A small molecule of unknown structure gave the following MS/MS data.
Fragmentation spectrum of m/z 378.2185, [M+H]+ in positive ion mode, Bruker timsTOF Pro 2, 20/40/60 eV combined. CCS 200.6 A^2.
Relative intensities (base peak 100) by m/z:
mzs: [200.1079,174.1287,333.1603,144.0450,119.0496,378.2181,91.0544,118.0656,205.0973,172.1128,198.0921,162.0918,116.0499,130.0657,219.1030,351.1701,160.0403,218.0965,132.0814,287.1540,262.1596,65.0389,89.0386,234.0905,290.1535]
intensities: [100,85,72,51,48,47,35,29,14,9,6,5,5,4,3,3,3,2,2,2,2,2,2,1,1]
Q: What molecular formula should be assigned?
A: C23H27N3O2
Q: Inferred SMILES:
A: CCNC(=O)c1cccc(CNC(=O)c2cn(CC(C)C)c3ccccc23)c1
